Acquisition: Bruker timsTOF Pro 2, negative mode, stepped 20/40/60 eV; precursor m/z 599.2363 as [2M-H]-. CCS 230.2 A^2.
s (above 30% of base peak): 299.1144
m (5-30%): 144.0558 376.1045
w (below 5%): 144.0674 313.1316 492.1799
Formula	C15H16N4O3
Groups	carboxylic acid, amide, benzene ring
Smiles	O=C(NC1CCCC1C(=O)O)c1ncn(-c2ccccc2)n1
